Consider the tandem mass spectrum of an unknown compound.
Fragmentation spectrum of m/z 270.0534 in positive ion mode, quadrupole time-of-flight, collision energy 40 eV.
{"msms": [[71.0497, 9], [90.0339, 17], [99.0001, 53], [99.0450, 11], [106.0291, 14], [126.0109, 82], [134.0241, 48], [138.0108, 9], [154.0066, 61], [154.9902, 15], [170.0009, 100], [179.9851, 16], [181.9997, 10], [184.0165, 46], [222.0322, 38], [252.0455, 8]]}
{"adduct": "[M+H]+", "formula": "C12H12ClNO4", "name": "2-chloro-5-(oxolane-3-amido)benzoic acid", "smiles": "C(=O)(O)c1cc(NC(=O)C2CCOC2)ccc1Cl"}
